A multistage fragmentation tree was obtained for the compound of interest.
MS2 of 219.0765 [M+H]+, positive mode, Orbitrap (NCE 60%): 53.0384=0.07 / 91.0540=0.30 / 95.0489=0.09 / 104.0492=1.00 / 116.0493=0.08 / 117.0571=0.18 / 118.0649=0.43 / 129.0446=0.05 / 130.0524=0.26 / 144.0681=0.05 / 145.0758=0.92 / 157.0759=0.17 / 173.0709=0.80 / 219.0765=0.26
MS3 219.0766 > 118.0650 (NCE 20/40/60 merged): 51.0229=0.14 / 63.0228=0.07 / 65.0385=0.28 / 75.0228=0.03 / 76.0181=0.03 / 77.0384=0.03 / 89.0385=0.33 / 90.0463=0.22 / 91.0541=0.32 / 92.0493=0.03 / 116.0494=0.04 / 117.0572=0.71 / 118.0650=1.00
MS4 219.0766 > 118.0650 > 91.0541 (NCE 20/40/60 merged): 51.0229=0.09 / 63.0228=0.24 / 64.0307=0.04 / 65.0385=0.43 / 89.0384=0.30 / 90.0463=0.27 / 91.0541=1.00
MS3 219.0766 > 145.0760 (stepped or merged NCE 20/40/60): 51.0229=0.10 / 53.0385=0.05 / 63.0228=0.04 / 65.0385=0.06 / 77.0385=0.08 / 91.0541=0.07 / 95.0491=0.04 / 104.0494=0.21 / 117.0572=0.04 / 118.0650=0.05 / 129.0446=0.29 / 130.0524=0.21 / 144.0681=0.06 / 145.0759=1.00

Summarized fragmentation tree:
C11H11N2O3+ -(C2H2O3)-> C9H9N2+
Q: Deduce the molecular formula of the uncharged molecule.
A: C11H10N2O3
Q: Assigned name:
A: 1,7-dimethyl-4-oxo-1,4-dihydro-1,8-naphthyridine-3-carboxylic acid
Q: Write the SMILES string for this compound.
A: Cc1ccc2c(=O)c(C(=O)O)cn(C)c2n1
